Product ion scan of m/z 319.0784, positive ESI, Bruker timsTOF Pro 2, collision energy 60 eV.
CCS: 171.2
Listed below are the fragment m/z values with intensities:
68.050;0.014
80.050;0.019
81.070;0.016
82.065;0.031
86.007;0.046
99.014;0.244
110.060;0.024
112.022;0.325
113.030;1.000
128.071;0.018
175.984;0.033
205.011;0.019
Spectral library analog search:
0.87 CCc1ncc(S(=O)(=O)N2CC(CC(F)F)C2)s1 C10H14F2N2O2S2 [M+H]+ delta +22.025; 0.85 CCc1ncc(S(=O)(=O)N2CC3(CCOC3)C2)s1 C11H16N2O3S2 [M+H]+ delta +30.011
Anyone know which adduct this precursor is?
[M+H]+
So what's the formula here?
C12H18N2O4S2
Annotated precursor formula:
C12H19N2O4S2+
Chemical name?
1-[(2-ethyl-1,3-thiazol-5-yl)sulfonyl]-6-methylpiperidine-3-carboxylic acid
Resolved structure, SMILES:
CCc1ncc(S(=O)(=O)N2CC(C(=O)O)CCC2C)s1
